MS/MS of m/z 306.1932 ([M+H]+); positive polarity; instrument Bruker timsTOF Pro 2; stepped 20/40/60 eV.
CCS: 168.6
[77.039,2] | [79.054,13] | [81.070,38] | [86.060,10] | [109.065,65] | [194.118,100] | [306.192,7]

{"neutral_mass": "305.1852", "formula": "C15H23N5O2", "fragments": "194.118 C11H16NO2+, 109.065 C7H9O+, 86.060 C4H8NO+, 81.070 C6H9+, 79.054 C6H7+", "smiles": "Cc1n[nH]c(CNC(=O)C2CCCCC2N2CCCC2=O)n1"}
